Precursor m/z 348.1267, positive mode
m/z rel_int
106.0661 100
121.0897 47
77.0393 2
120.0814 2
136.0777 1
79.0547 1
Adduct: [M+H]+
Candidate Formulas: C18H21NO4S (+0.8 ppm), C13H24F3NO2S2 (-1.8 ppm), C11H24ClFN3O4P (+5.0 ppm), C22H13N5 (+6.7 ppm), C15H23Cl2N3O2 (+7.8 ppm); 70 CHNOPSFCl formulas within 10 ppm
Formula: C18H21NO4S
Precursor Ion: C18H22NO4S+
Fragments: 121.0897 C8H11N+; 106.0661 C7H8N+
Groups: carboxylic acid, aniline nitrogen, sulfonamide, benzene ring
Name: 2-{4-[ethyl(phenyl)sulfamoyl]phenyl}-2-methylpropanoic acid
Smiles: c1cccc(N(CC)S(=O)(=O)c2ccc(C(C)(C)C(=O)O)cc2)c1
Instrument: Bruker timsTOF Pro 2
Collision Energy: 40 eV
Ccs: 174.6
